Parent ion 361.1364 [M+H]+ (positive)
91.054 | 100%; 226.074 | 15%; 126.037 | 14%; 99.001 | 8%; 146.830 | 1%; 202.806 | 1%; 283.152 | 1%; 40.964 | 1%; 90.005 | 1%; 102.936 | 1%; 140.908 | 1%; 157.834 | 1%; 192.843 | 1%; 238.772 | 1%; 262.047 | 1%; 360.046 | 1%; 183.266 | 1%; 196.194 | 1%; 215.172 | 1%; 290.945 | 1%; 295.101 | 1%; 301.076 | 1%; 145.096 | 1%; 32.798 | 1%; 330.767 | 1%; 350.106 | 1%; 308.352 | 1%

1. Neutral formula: C19H18F2N2O3
2. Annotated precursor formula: C19H19F2N2O3+
3. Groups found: amide; carbamate; benzene ring
4. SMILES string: O=C(c1cccc(N2CCOC2=O)c1)N(Cc1ccccc1)CC(F)F
5. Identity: N-benzyl-N-(2,2-difluoroethyl)-3-(2-oxo-1,3-oxazolidin-3-yl)benzamide
6. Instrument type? Bruker timsTOF Pro 2
7. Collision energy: 60 eV
8. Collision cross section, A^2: 190.7
